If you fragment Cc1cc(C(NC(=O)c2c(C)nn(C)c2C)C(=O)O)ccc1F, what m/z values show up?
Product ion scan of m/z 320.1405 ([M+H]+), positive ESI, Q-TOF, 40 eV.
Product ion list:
274.136 | 11; 231.129 | 6; 167.051 | 4; 164.051 | 10; 154.098 | 21; 139.056 | 12; 137.071 | 100; 123.061 | 13; 122.048 | 4; 111.092 | 61; 111.061 | 13; 110.084 | 6; 109.076 | 5; 109.045 | 5
